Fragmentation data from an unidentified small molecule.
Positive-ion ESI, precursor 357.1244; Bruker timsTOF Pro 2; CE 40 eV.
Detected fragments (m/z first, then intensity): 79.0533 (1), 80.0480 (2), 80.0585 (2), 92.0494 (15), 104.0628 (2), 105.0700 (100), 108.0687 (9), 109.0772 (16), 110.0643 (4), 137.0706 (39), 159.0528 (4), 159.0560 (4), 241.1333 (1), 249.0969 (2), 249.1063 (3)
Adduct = [M+Na]+
Neutral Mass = 334.1351
Fragments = 137.0706 C7H9N2O+, 109.0772 C6H9N2+, 108.0687 C6H8N2+, 105.0700 C8H9+, 92.0494 C6H6N+
Formula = C17H22N2O3S
Rdbe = 8
Groups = methoxy, aniline nitrogen, sulfonamide, benzene ring
Smiles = CCS(=O)(=O)Nc1ccc(NC(C)c2ccccc2)cc1OC
